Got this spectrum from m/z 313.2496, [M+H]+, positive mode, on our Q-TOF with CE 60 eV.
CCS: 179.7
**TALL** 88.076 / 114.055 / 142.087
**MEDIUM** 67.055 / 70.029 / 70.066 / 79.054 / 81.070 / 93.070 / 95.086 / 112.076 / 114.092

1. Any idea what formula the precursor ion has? C17H33N2O3+
2. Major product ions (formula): 142.087 C7H12NO2+; 114.055 C5H8NO2+; 95.086 C7H11+; 88.076 C4H10NO+; 81.070 C6H9+; 70.066 C4H8N+; 70.029 C3H4NO+; 67.055 C5H7+
3. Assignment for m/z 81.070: C6H9+
4. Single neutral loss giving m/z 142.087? C10H21NO
5. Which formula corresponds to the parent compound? C17H32N2O3
6. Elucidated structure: CC1CC(C)(C)CC(CO)(NCCC(=O)N2CCOCC2)C1
